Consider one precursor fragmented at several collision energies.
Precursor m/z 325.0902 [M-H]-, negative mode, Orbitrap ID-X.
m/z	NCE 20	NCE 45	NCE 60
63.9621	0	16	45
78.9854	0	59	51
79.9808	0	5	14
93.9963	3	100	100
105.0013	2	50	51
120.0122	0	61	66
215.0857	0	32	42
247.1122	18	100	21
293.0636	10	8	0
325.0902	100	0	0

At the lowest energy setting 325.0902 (C11H21N2O5S2-) is the base peak; at the highest, 93.9963 (CH4NO2S-) is.
Fragments	293.0636 C10H17N2O4S2-, 247.1122 C10H19N2O3S-, 215.0857 C9H15N2O2S-, 120.0122 C3H6NO2S-, 105.0013 C3H5O2S-, 93.9963 CH4NO2S-, 79.9808 H2NO2S-, 78.9854 CH3O2S-
Formula	C11H22N2O5S2
Smiles	COC1(CNS(=O)(=O)C2CC2)CCN(S(C)(=O)=O)CC1
